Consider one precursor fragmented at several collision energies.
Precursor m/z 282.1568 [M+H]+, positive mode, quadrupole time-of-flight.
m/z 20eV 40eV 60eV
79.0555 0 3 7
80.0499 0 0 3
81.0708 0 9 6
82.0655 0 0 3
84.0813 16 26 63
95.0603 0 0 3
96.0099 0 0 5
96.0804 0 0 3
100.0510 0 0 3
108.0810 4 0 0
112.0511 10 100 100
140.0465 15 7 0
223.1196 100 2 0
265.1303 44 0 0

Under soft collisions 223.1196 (C10H15N4O2+) leads; under hard collisions 112.0511 (C4H6N3O+) leads.
Q: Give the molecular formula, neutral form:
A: C12H19N5O3
Q: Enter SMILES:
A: Cn1cnn(CC(=O)N2CCCCC2CC(N)=O)c1=O
Q: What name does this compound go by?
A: 2-{1-[2-(4-methyl-5-oxo-4,5-dihydro-1H-1,2,4-triazol-1-yl)acetyl]piperidin-2-yl}acetamide
